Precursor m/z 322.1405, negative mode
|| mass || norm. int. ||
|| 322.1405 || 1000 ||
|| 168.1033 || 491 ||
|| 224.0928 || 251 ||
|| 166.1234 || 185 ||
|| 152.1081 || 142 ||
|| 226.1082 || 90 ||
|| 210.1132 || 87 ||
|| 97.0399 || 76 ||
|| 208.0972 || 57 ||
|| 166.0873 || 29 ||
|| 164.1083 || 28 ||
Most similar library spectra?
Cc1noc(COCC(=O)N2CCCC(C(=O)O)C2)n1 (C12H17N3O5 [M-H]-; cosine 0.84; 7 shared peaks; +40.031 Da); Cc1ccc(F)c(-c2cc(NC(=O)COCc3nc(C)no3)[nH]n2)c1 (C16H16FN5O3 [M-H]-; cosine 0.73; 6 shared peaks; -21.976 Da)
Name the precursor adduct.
[M-H]-
Possible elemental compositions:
C15H21N3O5 (-1.1 ppm), C21H19F2N (-2.4 ppm), C16H22FN3OS (+3.1 ppm), C10H22ClF4N5 (-6.8 ppm); 35 CHNOPSFCl formulas within 10 ppm
Formula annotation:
C15H21N3O5
Write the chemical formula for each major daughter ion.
226.1082 C11H16NO4-; 224.0928 C11H14NO4-; 168.1033 C9H14NO2-; 166.1234 C10H16NO-; 152.1081 C9H14NO-
Precursor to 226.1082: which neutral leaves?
C4H4N2O
Structure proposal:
Cc1noc(COCC(=O)N2C(C(=O)O)CC3CCCCC32)n1
Instrument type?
Bruker timsTOF Pro 2
Energy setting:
20 eV
Collision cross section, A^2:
192.7
